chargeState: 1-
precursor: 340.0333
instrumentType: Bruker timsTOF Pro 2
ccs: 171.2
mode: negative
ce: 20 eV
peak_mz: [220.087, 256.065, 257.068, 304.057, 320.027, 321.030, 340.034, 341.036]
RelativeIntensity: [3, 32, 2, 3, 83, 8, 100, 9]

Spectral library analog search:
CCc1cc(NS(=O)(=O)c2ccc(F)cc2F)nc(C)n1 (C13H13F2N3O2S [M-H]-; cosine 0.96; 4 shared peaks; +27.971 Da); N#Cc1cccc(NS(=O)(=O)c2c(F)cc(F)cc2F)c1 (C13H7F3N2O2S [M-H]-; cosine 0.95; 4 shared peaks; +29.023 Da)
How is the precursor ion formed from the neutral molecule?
[M-H]-
So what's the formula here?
C14H13ClFN3O2S
Functional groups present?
sulfonamide, benzene ring, aryl fluoride, aryl chloride
In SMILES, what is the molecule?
O=S(=O)(Nc1cnc2c(n1)CCCC2)c1c(F)cccc1Cl
